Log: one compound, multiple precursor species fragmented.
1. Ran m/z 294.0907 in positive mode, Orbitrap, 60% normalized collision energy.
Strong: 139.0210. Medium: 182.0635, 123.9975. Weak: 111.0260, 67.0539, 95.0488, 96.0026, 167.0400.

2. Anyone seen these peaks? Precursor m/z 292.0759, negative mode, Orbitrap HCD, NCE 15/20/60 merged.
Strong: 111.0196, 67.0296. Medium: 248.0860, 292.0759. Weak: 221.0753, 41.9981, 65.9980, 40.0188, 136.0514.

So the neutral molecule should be 293.0834 from 294.0907 as [M+H]+; 293.0832 from 292.0759 as [M-H]-.
Based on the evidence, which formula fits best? C13H15N3O3S. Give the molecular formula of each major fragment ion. from the [M-H]- precursor, 248.0860 C12H14N3OS-; 111.0196 C4H3N2O2-; 67.0296 C3H3N2-. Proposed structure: CCc1ccc(C(=O)NCCn2cnc(C(=O)O)c2)s1. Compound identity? 1-{2-[(5-ethylthiophen-2-yl)formamido]ethyl}-1H-imidazole-4-carboxylic acid.
